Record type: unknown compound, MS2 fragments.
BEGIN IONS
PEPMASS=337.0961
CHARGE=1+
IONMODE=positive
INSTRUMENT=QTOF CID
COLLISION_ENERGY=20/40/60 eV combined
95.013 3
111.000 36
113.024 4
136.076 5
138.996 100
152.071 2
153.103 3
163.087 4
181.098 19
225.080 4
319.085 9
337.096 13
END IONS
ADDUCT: [M+H]+
FORMULA: C16H17ClN2O4
SMILES: O=C(c1ccc(Cl)cc1)N1CCN(C(=O)C2(C(=O)O)CC2)CC1
NAME: 1-[4-(4-chlorobenzoyl)piperazine-1-carbonyl]cyclopropane-1-carboxylic acid
